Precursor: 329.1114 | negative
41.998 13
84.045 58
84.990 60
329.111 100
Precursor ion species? [M-H]-. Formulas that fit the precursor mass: C19H20FO2P (+0.6 ppm), C13H19F5N2S (-0.7 ppm), C10H18ClF3N6O (+1.2 ppm), C15H17F3N2O3 (-1.4 ppm), C10H15FN8O4 (-4.1 ppm); 36 CHNOPSFCl formulas within 5 ppm. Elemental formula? C15H17F3N2O3. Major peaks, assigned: 84.990 CF3O-; 84.045 C4H6NO-; 41.998 CNO-. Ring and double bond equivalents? 7. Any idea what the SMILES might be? CC(CN1CCCC1=O)NC(=O)c1ccc(OC(F)(F)F)cc1. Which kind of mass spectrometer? Orbitrap ID-X. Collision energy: NCE 20/45/60 merged.
